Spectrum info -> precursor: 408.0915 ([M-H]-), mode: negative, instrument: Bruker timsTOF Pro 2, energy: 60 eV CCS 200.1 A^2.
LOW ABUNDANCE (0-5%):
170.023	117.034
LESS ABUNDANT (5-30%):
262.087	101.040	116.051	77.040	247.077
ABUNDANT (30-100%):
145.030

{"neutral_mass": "409.0984", "precursor_ion": "C22H18NO5S-", "fragments": "262.087 C17H12NO2-, 247.077 C17H11O2-, 145.030 C9H5O2-, 116.051 C8H6N-, 101.040 C8H5-, 77.040 C6H5-", "formula": "C22H19NO5S", "rdbe": "14", "groups": "lactam, sulfone, benzene ring", "smiles": "N1(C2CCS(=O)(=O)C2)C(=O)c2oc3ccccc3c(=O)c2C1c1ccc(C)cc1"}
